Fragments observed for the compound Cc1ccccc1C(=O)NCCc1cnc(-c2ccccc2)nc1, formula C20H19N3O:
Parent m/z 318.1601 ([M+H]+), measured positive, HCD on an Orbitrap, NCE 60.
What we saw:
{"msms": [[183.0916, 100, "C12H11N2+"], [119.0489, 36, "C8H7O+"], [91.0539, 13, "C7H7+"], [53.0384, 7], [104.0492, 6, "C7H6N+"], [109.0645, 5], [80.0491, 5], [156.0805, 3]]}
